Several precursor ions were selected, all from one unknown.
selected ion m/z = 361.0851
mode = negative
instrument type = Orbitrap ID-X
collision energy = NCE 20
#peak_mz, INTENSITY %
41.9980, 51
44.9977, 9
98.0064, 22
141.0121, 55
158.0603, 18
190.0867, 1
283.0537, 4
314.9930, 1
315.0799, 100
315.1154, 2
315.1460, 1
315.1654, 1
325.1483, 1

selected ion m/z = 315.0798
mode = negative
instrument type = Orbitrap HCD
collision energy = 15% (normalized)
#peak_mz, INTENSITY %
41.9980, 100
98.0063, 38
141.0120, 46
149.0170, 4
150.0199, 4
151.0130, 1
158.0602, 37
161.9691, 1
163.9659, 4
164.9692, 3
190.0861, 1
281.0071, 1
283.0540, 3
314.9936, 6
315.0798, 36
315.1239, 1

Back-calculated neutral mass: 316.0869 from 361.0851 as [M+HCOO]-, 316.0871 from 315.0798 as [M-H]-.
Formula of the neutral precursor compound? C16H16N2O3S. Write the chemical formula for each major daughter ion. from the [M-H]- precursor, 158.0602 C10H8NO-, 149.0170 C7H5N2S-, 141.0120 C5H5N2OS-, 98.0063 C4H4NS-, 41.9980 CNO-. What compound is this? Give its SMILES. COC(CNC(=O)Nc1cccs1)c1cc2ccccc2o1.
